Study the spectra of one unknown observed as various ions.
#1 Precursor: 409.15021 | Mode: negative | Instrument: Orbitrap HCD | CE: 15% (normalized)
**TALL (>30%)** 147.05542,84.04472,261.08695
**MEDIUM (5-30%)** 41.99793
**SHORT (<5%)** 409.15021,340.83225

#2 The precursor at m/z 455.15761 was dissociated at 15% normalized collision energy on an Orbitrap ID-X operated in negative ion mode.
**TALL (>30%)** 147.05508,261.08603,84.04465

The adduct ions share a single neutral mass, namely 410.1575 from 409.15021 as [M-H]-; 410.1594 from 455.15761 as [M+HCOO]-.
1. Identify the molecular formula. C21H22N4O5
2. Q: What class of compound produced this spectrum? Organic acids and derivatives > Carboxylic acids and derivatives > Amino acids, peptides, and analogues
3. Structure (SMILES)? O=C(CCCNC(=O)N1CC(=O)Nc2ccccc21)NCc1ccc2c(c1)OCO2
